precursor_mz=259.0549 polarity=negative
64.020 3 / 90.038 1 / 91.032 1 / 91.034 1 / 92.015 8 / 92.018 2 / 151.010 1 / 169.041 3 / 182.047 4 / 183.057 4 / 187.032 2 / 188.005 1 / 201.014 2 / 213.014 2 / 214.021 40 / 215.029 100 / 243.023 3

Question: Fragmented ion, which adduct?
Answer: [M-H]-
Question: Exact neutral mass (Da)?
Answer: 260.0619
Question: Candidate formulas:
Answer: C13H12N2O2S (+0.9 ppm), C13H9F5 (-1.0 ppm), C8H12F4N2OS (+5.9 ppm), C15H13ClO2 (+6.8 ppm), C7H14F2N2O4S (-7.9 ppm); 36 CHNOPSFCl formulas within 10 ppm
Question: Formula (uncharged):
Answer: C13H12N2O2S
Question: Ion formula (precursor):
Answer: C13H11N2O2S-
Question: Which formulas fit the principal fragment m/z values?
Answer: 243.023 C12H7N2O2S-; 215.029 C11H7N2OS-; 214.021 C11H6N2OS-
Question: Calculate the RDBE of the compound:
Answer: 9
Question: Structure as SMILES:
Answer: CC(C)c1csc2nc(-c3ccoc3)[nH]c(=O)c12
Question: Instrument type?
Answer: Bruker timsTOF Pro 2
Question: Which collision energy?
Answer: 60 eV
Question: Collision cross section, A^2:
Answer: 158.2
